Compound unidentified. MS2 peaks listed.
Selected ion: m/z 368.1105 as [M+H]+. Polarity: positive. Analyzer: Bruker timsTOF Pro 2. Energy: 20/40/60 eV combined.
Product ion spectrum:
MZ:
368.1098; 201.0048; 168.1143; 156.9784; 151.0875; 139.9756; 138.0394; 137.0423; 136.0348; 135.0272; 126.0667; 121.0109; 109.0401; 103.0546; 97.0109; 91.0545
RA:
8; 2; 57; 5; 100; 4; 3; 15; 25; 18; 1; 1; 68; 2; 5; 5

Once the [M+H]+ adduct is accounted for, M = 368.1105 - 1.0073 = 367.1032 Da.
formula_candidates=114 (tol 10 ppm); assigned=C16H21N3O3S2; error=+2.2 ppm; rdbe=8
Annotated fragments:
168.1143 C8H14N3O+, loss of C8H8O2S2
156.9784 C6H5OS2+, loss of C10H17N3O2
151.0875 C8H11N2O+, loss of C8H11NO2S2
137.0423 C8H9S+, loss of C8H13N3O3S
136.0348 C8H8S+, loss of C8H14N3O3S
135.0272 C8H7S+, loss of C8H15N3O3S
109.0401 C5H5N2O+, loss of C11H17NO2S2
Substructures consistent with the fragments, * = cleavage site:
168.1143 *NC(=O)c1cc(C)n(C(C)C)n1
151.0875 *C(=O)c1cc(C)n(C(C)C)n1
109.0401 *C(=O)c1cc(C)n(*)n1
Note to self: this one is Cc1cc(C(=O)NC2CC(C)S(=O)(=O)c3sccc32)nn1C(C)C, C16H21N3O3S2.
